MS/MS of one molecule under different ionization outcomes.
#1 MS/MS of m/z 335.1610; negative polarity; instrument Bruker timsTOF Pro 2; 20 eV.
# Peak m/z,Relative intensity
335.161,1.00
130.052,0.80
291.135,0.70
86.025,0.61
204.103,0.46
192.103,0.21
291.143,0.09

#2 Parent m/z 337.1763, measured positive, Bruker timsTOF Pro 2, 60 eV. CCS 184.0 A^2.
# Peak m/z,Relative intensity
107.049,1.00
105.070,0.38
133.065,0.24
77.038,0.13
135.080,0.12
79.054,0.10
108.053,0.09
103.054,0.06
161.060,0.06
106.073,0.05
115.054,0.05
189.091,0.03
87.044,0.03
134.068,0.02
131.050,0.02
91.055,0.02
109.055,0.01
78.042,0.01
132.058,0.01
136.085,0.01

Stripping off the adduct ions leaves 336.1683 from 335.1610 as [M-H]-, 336.1690 from 337.1763 as [M+H]+.
Identify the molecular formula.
C17H24N2O5
Major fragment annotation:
from the [M-H]- precursor, 291.135 C15H19N2O4-; 204.103 C12H14NO2-; 192.103 C11H14NO2-; 130.052 C5H8NO3-; 86.025 C3H4NO2-
Which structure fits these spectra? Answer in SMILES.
CCOc1ccc(CC(CNC(=O)C2COCCO2)C(N)=O)cc1
